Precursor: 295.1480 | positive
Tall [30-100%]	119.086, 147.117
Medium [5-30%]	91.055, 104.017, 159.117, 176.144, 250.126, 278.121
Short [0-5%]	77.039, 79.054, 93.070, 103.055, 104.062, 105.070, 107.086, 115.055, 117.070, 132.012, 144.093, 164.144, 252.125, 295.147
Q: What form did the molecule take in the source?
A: [M+H]+
Q: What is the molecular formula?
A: C15H22N2O2S
Q: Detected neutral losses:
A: CH3NO (formamide (or NH3 + CO)) to 250.126
Q: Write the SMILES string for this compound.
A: Cc1cc(C)cc(CC(C)NC(=O)CSCC(N)=O)c1
Q: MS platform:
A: Bruker timsTOF Pro 2
Q: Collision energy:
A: stepped 20/40/60 eV
Q: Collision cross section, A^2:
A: 171.1
